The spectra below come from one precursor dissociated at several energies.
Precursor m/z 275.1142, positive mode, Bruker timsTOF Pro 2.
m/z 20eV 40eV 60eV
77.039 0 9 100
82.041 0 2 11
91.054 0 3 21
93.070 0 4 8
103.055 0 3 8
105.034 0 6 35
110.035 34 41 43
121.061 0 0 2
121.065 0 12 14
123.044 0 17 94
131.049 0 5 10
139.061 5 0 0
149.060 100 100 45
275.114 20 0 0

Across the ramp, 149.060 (C9H9O2+) is the base peak at the low end and 77.039 (C6H5+) at the high end.
{"adduct": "[M+H]+", "fragments": "149.060 C9H9O2+, 131.049 C9H7O+, 123.044 C7H7O2+, 121.065 C8H9O+, 110.035 C4H4N3O+, 105.034 C7H5O+, 91.054 C7H7+, 82.041 C3H4N3+", "formula": "C13H14N4O3", "smiles": "O=C(NCc1ccc2c(c1)OCCO2)Nc1cn[nH]c1"}
